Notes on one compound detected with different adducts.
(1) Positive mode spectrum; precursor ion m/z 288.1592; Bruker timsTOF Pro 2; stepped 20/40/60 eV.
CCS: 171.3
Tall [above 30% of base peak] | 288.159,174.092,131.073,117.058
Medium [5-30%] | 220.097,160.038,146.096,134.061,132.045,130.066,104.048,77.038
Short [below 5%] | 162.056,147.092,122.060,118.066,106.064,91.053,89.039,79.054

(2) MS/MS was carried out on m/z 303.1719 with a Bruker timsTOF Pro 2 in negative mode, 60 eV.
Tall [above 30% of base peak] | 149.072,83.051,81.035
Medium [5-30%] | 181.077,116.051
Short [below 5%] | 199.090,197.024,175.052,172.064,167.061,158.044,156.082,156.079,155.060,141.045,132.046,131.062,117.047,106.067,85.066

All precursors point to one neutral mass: 304.1785 from 288.1592 as [M+H-NH3]+; 304.1792 from 303.1719 as [M-H]-.
{"formula": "C17H24N2O3", "fragments": "from the [M-H]- precursor, 156.082 C11H10N-; 149.072 C8H9N2O-; 116.051 C8H6N-; 83.051 C5H7O-; 81.035 C5H5O-", "smiles": "CCC(OC1CCCC1)C(=O)Nc1cc(C(N)=O)ccc1C"}
